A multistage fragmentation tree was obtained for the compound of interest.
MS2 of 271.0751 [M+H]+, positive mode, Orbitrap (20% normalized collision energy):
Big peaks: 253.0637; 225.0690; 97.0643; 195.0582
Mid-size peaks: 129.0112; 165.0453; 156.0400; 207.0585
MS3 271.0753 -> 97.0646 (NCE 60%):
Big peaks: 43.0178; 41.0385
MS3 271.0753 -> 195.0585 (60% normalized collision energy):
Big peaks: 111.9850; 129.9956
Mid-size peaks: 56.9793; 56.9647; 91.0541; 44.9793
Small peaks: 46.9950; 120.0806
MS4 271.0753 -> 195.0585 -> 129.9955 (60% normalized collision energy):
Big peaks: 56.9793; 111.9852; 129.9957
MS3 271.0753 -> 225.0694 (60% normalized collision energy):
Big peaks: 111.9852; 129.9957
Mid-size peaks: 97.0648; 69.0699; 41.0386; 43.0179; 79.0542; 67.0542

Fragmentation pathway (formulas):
C11H15N2O4S+ -(C5H6N2O3S)-> C6H9O+
C11H15N2O4S+ -(C2H4O3)-> C9H11N2OS+
C11H15N2O4S+ -(CH2O2)-> C10H13N2O2S+
{"formula": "C11H14N2O4S", "smiles": "O=C(NCC1(C(=O)O)CCOCC1)c1cscn1", "name": "4-{[(1,3-thiazol-4-yl)formamido]methyl}oxane-4-carboxylic acid"}
